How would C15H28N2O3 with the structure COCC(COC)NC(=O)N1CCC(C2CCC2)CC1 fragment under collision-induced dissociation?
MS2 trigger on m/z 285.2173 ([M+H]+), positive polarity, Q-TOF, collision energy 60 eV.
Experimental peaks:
67.055|0.36 C5H7+, 77.039|0.33 C6H5+, 79.055|0.87 C6H7+, 81.071|1.00 C6H9+, 91.054|0.19 C7H7+
93.070|0.29 C7H9+, 95.086|0.51 C7H11+, 110.097|0.18 C7H12N+
Collision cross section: 171.9
